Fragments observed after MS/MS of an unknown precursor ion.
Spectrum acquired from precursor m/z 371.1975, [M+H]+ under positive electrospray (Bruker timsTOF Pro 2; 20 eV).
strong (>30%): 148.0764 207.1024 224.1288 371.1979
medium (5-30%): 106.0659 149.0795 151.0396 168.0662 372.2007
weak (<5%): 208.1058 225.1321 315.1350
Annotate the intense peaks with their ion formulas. 224.1288 C12H18NO3+; 207.1024 C12H15O3+; 168.0662 C8H10NO3+; 148.0764 C9H10NO+; 106.0659 C7H8N+
Single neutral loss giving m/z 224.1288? C9H9NO
Composition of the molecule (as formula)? C21H26N2O4
Give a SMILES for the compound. COc1ccc(C(=O)NCc2ccc(NC(C)=O)cc2)c(OCC(C)C)c1
Which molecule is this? N-[(4-acetamidophenyl)methyl]-4-methoxy-2-(2-methylpropoxy)benzamide
